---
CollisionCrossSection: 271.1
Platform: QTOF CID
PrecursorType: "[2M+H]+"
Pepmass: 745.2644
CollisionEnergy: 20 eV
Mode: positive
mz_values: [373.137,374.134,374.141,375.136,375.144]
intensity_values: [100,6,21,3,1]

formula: C20H18F2N2O3
precursor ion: C40H37F4N4O6+
